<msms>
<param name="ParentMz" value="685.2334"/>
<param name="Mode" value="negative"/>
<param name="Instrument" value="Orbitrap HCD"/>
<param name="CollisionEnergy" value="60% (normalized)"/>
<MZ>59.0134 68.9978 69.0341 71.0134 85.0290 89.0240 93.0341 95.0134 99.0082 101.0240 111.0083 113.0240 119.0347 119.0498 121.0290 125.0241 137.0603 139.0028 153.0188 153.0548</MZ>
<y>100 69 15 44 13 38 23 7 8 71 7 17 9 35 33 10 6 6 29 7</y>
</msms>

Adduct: [M-H]-
Neutral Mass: 686.2422
Formula: C31H42O17
Fragments: 101.0240 C4H5O3-, 68.9978 C3HO2-, 59.0134 C2H3O2-
Class: Lipids and lipid-like molecules > Saccharolipids
Np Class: Terpenoids; Monoterpenoids; Secoiridoid monoterpenoids
Smiles: CC=C1C(OC2OC(CO)C(O)C(O)C2O)OC=C(C(=O)OC)C1CC(=O)OCC1OC(OCCc2ccc(O)cc2)C(O)C(O)C1O
Name: Nuezhenide
Main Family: Oleaceae
